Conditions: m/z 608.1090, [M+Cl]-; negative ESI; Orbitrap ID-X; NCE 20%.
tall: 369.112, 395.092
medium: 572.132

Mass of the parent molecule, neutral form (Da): 573.1406
Formula, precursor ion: C25H22ClF3N7O4S-
Which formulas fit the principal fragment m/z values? 572.132 C25H21F3N7O4S-
Peak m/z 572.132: C25H21F3N7O4S-
Which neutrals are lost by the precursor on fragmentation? ClH (hydrogen chloride) to 572.132
Deduce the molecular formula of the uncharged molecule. C25H22F3N7O4S
From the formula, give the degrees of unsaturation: 17
Chemical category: Organonitrogen compounds / Amines
Please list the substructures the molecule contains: aniline nitrogen, sulfonamide, urea, benzene ring, pyrimidine, trifluoromethyl
Resolved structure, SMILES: CN(c1ccc(NC(=O)Nc2ccc(OC(F)(F)F)cc2)cc1)c1ccnc(Nc2cccc(S(N)(=O)=O)c2)n1
